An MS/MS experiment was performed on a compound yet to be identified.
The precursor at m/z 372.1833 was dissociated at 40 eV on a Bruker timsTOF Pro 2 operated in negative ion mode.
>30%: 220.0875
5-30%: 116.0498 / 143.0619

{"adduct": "[M-H]-", "neutral_mass": "373.1903", "fragments": "220.0875 C14H10N3-, 143.0619 C9H7N2-", "formula": "C22H23N5O", "rdbe": "14", "groups": "amide, tertiary amine, benzene ring, pyridine, piperidine, pyrazole", "smiles": "c1ccncc1-c1nn(-c2ccccc2)cc1C(=O)NC1CN2CCC1CC2"}
